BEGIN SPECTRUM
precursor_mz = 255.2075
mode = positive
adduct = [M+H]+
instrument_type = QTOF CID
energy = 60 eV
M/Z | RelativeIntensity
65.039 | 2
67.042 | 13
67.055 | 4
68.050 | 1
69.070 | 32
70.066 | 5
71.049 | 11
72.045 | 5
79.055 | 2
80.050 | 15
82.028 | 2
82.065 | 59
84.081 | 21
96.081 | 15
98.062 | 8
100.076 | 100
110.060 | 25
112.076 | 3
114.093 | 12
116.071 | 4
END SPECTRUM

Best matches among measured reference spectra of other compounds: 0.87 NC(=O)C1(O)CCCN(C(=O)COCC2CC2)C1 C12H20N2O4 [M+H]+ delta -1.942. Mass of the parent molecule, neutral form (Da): 254.1994. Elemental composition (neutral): C14H26N2O2. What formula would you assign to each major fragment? 100.076 C5H10NO+, 82.065 C5H8N+, 69.070 C5H9+. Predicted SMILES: C1CCN(CC2CCCCCC2)CC1(O)C(N)=O.
